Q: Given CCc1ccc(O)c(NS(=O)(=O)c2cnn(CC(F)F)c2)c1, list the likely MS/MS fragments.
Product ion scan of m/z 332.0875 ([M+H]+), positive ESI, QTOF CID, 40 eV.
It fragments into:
intense [> 30 %]: [113.0517, 122.0609, 132.0503, 133.0580 [C5H7F2N2+], 136.0767, 197.0200]
moderate [5–30 %]: [91.0550, 93.0457, 93.0584, 108.0818, 137.0838 [C8H11NO+], 247.0809]
Ion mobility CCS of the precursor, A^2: 173.5
